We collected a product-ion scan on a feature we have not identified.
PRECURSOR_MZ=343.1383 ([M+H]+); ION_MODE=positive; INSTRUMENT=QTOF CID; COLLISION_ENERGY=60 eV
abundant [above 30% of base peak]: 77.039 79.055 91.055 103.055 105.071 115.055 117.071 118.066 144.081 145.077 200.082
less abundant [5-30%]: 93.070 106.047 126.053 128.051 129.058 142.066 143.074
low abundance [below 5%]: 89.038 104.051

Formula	C15H17F3N4O2
Groups	amide, alcohol, benzene ring, trifluoromethyl
Smiles	Cc1cc(C)cc(-n2ncc(C(=O)N(CCO)CC(F)(F)F)n2)c1
